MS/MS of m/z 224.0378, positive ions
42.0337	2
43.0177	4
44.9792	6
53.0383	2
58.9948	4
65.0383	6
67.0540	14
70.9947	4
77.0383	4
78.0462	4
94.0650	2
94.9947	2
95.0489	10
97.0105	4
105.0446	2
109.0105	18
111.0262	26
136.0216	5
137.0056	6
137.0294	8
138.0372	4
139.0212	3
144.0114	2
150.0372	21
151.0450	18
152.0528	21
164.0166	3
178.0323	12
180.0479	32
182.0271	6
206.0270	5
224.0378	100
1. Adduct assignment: [M+H]+
2. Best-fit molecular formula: C10H9NO3S
3. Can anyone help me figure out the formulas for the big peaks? 182.0271 C8H8NO2S+; 180.0479 C9H10NOS+; 178.0323 C9H8NOS+; 152.0528 C8H10NS+; 151.0450 C8H9NS+; 150.0372 C8H8NS+; 137.0294 C7H7NS+; 67.0540 C5H7+
4. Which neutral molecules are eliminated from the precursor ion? CO2 (carbon dioxide) to 180.0479, CH2O2 (formic acid (or H2O + CO)) to 178.0323
5. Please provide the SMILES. Cc1nc(-c2cc(C(=O)O)oc2C)cs1
6. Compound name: 5-methyl-4-(2-methyl-1,3-thiazol-4-yl)furan-2-carboxylic acid
7. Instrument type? Orbitrap ID-X
8. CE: NCE 20/30/60 merged
